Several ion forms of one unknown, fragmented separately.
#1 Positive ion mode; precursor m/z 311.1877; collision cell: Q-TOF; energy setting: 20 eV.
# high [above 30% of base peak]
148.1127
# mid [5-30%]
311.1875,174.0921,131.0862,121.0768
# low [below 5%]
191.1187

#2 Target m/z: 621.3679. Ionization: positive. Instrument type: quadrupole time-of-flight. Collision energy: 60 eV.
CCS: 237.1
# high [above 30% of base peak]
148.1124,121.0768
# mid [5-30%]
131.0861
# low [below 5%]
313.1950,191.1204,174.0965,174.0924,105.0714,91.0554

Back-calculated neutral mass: 310.1804 from 311.1877 as [M+H]+, 310.1803 from 621.3679 as [2M+H]+.
What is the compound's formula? C18H22N4O. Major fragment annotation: from the [2M+H]+ precursor, 191.1204 C11H15N2O+; 148.1124 C10H14N+; 131.0861 C10H11+; 121.0768 C7H9N2+; 105.0714 C8H9+. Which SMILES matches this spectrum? CC1c2ccccc2CCN1C(=O)NC1CCc2cn[nH]c2C1.
